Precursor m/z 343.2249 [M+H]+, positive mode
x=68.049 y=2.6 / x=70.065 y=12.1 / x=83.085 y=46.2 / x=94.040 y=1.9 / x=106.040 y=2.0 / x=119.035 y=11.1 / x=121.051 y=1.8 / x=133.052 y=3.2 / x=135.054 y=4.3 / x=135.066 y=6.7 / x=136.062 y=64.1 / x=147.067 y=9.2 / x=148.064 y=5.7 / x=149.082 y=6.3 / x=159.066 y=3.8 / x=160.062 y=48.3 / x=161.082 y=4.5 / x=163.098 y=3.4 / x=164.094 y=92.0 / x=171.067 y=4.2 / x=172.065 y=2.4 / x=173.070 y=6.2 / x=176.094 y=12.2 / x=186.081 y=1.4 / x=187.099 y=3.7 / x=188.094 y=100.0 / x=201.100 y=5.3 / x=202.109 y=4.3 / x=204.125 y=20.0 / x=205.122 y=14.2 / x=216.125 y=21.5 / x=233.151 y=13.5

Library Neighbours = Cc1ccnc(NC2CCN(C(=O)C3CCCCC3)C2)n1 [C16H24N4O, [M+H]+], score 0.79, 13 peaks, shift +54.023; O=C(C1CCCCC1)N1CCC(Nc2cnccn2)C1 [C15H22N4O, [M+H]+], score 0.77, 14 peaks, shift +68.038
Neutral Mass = 342.2168
Candidate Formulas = C15H27FN6O2 (-1.0 ppm), C18H26N6O (+2.4 ppm), C13H26F4N6 (+6.2 ppm); 25 CHNOPSFCl formulas within 10 ppm
Formula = C18H26N6O
Name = N-(1-cyclohexanecarbonylpyrrolidin-3-yl)-9-ethyl-9H-purin-6-amine
Smiles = CCn1cnc2c(NC3CCN(C(=O)C4CCCCC4)C3)ncnc21
Instrument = Bruker timsTOF Pro 2
Collision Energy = 60 eV
Ccs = 186.0
